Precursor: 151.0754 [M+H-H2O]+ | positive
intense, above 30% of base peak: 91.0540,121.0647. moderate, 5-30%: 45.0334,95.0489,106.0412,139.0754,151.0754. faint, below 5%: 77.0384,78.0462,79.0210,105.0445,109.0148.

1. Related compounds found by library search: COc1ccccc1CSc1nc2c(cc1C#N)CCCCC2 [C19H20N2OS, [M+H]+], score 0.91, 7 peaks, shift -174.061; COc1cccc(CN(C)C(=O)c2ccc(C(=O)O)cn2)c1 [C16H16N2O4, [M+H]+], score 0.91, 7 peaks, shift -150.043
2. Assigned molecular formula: C9H12O3
3. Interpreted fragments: 121.0647 C8H9O+; 95.0489 C6H7O+; 91.0540 C7H7+
4. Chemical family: Methoxybenzenes
5. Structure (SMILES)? COc1ccc(CO)c(OC)c1
6. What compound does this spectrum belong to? 2,4-Dimethoxybenzyl alcohol
7. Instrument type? Orbitrap ID-X
8. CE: NCE 30
